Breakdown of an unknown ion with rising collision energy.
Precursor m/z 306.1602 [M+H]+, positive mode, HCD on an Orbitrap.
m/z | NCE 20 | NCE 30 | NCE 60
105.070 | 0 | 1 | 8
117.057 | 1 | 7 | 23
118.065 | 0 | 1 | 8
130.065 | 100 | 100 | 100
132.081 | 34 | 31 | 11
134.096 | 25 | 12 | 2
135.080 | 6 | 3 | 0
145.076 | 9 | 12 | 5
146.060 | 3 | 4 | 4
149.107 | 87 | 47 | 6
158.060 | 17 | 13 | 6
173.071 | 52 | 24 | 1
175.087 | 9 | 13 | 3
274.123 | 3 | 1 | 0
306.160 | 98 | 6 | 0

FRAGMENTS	175.087 C10H11N2O+, 173.071 C10H9N2O+, 158.060 C10H8NO+, 149.107 C9H13N2+, 145.076 C9H9N2+, 134.096 C9H12N+, 132.081 C9H10N+, 130.065 C9H8N+
FORMULA	C19H19N3O
NAME	N'-(2,4-dimethylbenzylidene)-2-(1H-indol-3-yl)acetohydrazide
SMILES	Cc1ccc(C=NNC(=O)Cc2c[nH]c3ccccc23)c(C)c1
